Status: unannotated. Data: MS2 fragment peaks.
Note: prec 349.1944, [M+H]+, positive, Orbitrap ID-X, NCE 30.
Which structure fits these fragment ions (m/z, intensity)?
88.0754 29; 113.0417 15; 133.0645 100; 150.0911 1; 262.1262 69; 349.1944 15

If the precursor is [M+H]+, then M = 349.1944 - 1.0073 = 348.1871 Da.
Accurate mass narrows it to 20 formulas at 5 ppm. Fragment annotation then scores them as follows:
C19H28N2O2S -0.1 ppm, 100%
C14H23F3N6O -4.1 ppm, 93%
C21H29ClO2 +4.4 ppm, 47%
C12H25FN8OS +4.4 ppm, 100%
Coverage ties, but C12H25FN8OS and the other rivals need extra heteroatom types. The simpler C19H28N2O2S is right (-0.1 ppm; RDBE 7).
Candidate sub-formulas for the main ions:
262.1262 C15H20NOS+, loss of morpholine (C4H9NO)
133.0645 C9H9O+, loss of C10H20N2OS
113.0417 C6H9S+, loss of C13H20N2O2
88.0754 C4H10NO+, loss of C15H19NOS
The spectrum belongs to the C19H28N2O2S compound N1(C2(CNC(=O)c3cc(C)ccc3C)CCSCC2)CCOCC1.
